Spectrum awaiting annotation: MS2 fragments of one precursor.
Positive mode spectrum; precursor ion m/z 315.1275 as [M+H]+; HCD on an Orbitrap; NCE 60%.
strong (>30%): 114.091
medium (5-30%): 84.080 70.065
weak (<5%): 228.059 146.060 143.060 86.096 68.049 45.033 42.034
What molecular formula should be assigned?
C16H18N4OS
Structural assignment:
c1ccc2c(c1)ccc1nnc(SCCN3CCOCC3)n12
